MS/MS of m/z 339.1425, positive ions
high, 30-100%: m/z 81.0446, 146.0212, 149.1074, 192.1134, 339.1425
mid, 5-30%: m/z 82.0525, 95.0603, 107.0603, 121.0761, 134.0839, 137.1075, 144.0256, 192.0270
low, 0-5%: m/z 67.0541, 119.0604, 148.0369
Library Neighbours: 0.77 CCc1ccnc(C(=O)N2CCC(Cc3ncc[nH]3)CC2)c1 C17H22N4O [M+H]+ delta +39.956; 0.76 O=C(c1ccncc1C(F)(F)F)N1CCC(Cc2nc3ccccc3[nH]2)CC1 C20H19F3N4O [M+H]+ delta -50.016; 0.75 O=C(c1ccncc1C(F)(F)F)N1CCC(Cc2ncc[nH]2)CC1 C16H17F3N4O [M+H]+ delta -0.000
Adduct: [M+H]+
Candidate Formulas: C16H17F3N4O (-0.7 ppm), C19H16F2N4 (+2.7 ppm), C15H24F2O4S (-3.3 ppm), C13H18F4N4O2 (-4.0 ppm), C12H19N8O2P (-4.8 ppm); 29 CHNOPSFCl formulas within 5 ppm
Formula: C16H17F3N4O
Smiles: O=C(c1ncccc1C(F)(F)F)N1CCC(Cc2ncc[nH]2)CC1
Instrument: Orbitrap ID-X
Collision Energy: merged NCE 20/45/60
